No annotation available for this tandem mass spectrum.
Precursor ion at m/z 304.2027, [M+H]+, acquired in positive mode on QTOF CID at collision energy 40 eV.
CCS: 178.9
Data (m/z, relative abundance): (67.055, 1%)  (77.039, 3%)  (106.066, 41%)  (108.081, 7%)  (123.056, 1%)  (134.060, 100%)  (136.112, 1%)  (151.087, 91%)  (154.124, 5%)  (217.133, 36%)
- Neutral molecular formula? C17H25N3O2
- SMILES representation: C(=O)(NC1CCCC1N1CCC(O)C1)c1cncc(CC)c1
